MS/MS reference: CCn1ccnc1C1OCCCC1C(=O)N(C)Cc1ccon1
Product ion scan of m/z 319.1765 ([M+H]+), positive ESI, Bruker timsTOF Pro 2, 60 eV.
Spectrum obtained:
S, 30-100%: 133.0770 [C8H9N2+] 111.0448 [C6H7O2+] 123.0563 [C6H7N2O+] 135.0927 [C8H11N2+] 107.0611 [C6H7N2+] 119.0614 [C7H7N2+] 109.0769 [C6H9N2+] 161.1086 [C10H13N2+] 121.0767 [C7H9N2+] | M, 5-30%: 81.0454 [C4H5N2+] 82.0294 [C4H4NO+] 179.0829 [C9H11N2O2+] 147.0924 [C9H11N2+] 82.0530 [C4H6N2+] 83.0510 [C5H7O+] 95.0245 [C4H3N2O+] 132.0686 [C8H8N2+] 207.1139 [C11H15N2O2+] 83.0134
CCS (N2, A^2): 168.1
